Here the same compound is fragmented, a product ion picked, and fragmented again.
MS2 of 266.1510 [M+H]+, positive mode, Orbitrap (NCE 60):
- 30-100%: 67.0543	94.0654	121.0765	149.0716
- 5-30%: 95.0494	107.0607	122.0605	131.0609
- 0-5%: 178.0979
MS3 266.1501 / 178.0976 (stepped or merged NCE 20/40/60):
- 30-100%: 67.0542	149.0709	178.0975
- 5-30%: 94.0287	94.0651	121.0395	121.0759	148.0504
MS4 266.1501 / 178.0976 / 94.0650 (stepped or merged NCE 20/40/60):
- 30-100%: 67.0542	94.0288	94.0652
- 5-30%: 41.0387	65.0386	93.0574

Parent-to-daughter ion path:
C13H20N3O3+, minus C4H8O2 gives C9H12N3O+, minus C3H4N2O gives C6H8N+
{"formula": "C13H19N3O3", "smiles": "CC(C)c1ncncc1C(=O)NCC(C)(C)C(=O)O"}
